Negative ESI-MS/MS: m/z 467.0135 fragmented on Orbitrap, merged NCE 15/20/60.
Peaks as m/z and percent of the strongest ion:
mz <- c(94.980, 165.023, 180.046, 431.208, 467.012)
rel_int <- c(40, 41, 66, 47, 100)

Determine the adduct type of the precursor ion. [M+Cl]-. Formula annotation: C14H14ClF5N4O2S. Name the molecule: Padsevonil. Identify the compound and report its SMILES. COCc1nn2c(CN3CC(CC(F)(F)Cl)CC3=O)c(C(F)(F)F)nc2s1.
